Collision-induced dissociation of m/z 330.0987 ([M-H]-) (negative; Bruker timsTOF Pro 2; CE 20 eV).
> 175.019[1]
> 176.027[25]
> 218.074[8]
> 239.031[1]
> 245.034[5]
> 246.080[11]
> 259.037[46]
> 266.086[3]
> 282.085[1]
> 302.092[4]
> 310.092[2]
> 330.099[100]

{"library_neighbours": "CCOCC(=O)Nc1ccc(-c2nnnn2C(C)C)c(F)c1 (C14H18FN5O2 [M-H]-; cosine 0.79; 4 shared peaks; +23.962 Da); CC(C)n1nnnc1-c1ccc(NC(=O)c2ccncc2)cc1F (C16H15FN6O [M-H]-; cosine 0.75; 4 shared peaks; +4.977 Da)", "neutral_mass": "331.1056", "formula": "C13H13F4N5O", "smiles": "CC(C)n1nnnc1-c1ccc(NC(=O)CC(F)(F)F)cc1F", "name": "3,3,3-trifluoro-N-{3-fluoro-4-[1-(propan-2-yl)-1H-1,2,3,4-tetrazol-5-yl]phenyl}propanamide"}
